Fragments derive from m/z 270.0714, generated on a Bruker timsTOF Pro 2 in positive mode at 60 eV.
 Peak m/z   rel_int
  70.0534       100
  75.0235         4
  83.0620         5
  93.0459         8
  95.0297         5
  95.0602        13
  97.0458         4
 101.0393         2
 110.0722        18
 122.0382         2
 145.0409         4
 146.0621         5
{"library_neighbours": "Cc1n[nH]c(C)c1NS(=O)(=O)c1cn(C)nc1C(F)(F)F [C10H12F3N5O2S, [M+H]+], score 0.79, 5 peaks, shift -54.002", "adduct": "[M+H]+", "neutral_mass": "269.0634", "formula": "C11H12FN3O2S", "groups": "sulfonamide, benzene ring, pyrazole, aryl fluoride", "smiles": "Cc1n[nH]c(C)c1NS(=O)(=O)c1cccc(F)c1"}
